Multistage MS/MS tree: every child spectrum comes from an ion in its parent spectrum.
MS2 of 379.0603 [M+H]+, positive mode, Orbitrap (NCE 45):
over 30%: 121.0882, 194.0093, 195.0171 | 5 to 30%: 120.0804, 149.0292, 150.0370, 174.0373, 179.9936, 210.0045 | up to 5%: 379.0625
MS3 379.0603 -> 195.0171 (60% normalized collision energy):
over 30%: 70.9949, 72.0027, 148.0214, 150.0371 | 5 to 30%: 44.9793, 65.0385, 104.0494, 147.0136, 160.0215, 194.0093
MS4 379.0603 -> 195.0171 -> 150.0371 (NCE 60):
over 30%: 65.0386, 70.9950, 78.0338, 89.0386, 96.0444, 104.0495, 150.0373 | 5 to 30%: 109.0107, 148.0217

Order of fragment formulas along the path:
C17H19N2O2S3+ -(C8H10NO2S)-> C9H9NS2+ -(CHS)-> C8H8NS+
Top-ranked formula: C17H18N2O2S3. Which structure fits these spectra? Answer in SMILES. S(=O)(=O)(Nc1cc(C)cc(C)c1)c1cc(-c2nc(C)cs2)sc1C.
